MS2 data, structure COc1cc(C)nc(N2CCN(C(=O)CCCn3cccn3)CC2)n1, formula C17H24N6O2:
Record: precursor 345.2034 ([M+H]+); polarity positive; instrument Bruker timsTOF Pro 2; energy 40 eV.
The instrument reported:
109.0767, 4 | 123.0555, 2 | 137.0715, 15 | 166.0982, 11 | 192.1137, 100 | 193.1101, 34 | 277.1665, 5
Ion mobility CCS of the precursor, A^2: 175.8
